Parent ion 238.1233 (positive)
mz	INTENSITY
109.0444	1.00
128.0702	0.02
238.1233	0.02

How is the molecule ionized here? [M+H]+
What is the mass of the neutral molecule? 237.1165
Which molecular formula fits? C13H16FNO2
Precursor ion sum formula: C13H17FNO2+
Do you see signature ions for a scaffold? 109.0444 = fluorobenzyl
Molecular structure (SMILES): O=C(O)C1CCCCN1Cc1ccc(F)cc1
Instrument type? Orbitrap ID-X
CE: NCE 30
